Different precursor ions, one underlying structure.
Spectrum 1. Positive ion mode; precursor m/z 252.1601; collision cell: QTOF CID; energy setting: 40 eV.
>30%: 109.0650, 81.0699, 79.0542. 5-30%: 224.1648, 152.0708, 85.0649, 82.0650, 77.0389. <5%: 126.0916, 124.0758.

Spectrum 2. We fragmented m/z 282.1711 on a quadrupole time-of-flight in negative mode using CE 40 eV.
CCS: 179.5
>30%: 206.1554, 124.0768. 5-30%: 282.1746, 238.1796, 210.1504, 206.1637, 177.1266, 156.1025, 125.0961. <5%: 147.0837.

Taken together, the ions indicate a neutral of 283.1790 from 252.1601 as [M+H-CH3OH]+, 283.1784 from 282.1711 as [M-H]-.
Question: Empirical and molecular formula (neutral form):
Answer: C15H25NO4
Question: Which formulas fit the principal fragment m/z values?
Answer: from the [M-H]- precursor, 210.1504 C12H20NO2-, 206.1554 C13H20NO-, 177.1266 C12H17O-, 156.1025 C8H14NO2-, 124.0768 C7H10NO-
Question: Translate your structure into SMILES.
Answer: C1CCCC(OC)(C(=O)N2CCC(CC(=O)O)CC2)C1
